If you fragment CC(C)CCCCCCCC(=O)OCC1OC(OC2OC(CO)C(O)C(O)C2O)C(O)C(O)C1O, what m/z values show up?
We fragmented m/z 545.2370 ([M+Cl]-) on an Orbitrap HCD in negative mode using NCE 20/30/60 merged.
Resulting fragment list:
59.0135   0.17 <C2H3O2->,
185.1541   0.24 <C11H21O2->,
323.0961   0.26 <C12H19O10->,
545.2364   1.00
